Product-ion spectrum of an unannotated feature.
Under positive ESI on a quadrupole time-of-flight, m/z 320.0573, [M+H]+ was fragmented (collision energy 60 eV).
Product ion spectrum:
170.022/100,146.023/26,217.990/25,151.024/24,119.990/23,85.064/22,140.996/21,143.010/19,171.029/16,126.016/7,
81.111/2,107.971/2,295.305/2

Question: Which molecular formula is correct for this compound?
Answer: C13H12F3NO3S
Question: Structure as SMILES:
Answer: c1(C#N)ccc(S(=O)(=O)CC2CCCO2)cc1C(F)(F)F
Question: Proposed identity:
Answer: 4-[(oxolan-2-yl)methanesulfonyl]-2-(trifluoromethyl)benzonitrile
